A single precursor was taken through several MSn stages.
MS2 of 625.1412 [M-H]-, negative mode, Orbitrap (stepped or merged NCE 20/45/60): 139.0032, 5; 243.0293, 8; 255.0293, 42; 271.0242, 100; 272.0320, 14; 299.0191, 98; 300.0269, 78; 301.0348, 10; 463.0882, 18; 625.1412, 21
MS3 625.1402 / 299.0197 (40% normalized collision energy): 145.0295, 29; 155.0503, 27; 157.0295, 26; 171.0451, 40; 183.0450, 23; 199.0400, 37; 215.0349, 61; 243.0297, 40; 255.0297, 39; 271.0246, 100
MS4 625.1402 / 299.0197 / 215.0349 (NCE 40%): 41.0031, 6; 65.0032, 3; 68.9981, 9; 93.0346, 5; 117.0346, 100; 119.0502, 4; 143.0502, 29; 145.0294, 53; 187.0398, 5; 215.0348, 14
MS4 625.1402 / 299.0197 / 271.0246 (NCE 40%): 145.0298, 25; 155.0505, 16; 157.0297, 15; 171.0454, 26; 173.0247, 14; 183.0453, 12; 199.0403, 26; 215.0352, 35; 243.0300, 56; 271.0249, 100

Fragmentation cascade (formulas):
C27H29O17-, minus C12H22O10 gives C15H7O7-, minus CO gives C14H7O6-
{"formula": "C27H30O17", "class": "Flavonoids", "np_class": "Shikimates and Phenylpropanoids / Flavonoids", "smiles": "O=c1c(OC2OC(CO)C(O)C(O)C2O)c(-c2ccc(O)cc2)oc2c(OC3OC(CO)C(O)C(O)C3O)c(O)cc(O)c12", "name": "Linocinamarin", "reported_from": "Rhodiola rosea"}
